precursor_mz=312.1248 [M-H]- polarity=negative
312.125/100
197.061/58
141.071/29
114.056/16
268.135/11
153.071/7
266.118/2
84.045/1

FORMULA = C18H19NO4
FRAGMENTS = 197.061 C13H9O2-; 141.071 C11H9-; 114.056 C5H8NO2-
SMILES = O=C(O)C(Cc1cccc2ccccc12)NC(=O)C1CCCO1
INSTRUMENT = Bruker timsTOF Pro 2
COLLISION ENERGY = 20 eV
CCS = 172.4
